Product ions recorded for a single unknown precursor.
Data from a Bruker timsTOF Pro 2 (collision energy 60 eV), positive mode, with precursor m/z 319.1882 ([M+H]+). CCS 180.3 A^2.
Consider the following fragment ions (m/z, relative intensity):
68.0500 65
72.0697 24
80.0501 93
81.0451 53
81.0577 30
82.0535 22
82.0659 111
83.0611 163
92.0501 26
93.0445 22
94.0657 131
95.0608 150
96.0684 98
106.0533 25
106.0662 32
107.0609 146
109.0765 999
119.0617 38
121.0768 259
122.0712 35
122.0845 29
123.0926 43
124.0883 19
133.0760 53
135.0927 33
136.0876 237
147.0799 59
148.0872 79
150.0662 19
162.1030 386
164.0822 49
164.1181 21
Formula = C15H22N6O2
Smiles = CN1CC(NC(=O)COc2cnn(C)c2)C(c2cncn2C)C1
